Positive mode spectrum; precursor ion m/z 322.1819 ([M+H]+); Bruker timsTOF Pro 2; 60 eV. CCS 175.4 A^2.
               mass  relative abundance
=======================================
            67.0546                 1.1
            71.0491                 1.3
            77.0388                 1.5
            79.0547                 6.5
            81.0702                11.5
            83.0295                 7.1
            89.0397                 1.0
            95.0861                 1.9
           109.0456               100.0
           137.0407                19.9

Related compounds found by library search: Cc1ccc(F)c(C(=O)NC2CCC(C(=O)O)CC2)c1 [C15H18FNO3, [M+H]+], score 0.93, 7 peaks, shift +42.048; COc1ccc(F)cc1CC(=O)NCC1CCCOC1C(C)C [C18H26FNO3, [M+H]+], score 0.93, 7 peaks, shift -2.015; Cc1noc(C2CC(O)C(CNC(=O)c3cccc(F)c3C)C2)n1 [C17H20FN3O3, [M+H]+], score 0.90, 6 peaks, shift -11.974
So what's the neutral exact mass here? 321.1740
What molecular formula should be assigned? C18H24FNO3
2D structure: CC(C)(CNC(=O)C1Cc2cc(F)ccc2O1)C1CCCCO1
